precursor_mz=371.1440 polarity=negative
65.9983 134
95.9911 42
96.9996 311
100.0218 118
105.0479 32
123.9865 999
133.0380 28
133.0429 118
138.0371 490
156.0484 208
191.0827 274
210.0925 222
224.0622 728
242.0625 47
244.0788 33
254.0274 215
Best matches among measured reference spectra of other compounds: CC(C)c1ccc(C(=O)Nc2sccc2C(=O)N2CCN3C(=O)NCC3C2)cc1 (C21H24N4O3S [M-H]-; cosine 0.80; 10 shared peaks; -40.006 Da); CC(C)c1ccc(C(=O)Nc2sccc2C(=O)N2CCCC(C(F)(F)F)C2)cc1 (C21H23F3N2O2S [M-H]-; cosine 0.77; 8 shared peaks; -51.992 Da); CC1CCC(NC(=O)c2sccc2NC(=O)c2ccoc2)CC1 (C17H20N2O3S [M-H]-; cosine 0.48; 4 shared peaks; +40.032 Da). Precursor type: [M-H]-. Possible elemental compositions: C15H27F2O6P (-0.1 ppm), C20H24N2O3S (+1.4 ppm), C25H24OS (-9.4 ppm); 95 CHNOPSFCl formulas within 10 ppm. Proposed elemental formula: C20H24N2O3S. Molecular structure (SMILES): O=C(Nc1sccc1C(=O)N1CCC(O)CC1)c1ccc(C(C)C)cc1. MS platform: Bruker timsTOF Pro 2. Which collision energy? 60 eV. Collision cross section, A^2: 193.4.
